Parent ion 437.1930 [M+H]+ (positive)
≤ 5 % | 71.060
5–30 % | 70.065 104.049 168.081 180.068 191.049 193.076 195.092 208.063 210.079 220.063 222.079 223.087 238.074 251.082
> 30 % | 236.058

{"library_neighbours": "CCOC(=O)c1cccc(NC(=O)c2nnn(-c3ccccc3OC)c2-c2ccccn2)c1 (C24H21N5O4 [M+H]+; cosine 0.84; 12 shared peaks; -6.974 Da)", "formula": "C22H24N6O4", "fragments": "70.065 C4H8N+", "groups": "amide, methoxy, carbamate, benzene ring, pyridine, piperazine", "smiles": "CCOC(=O)N1CCN(C(=O)c2nnn(-c3ccccc3OC)c2-c2ccccn2)CC1", "instrument": "Orbitrap ID-X", "collision_energy": "NCE 60%"}
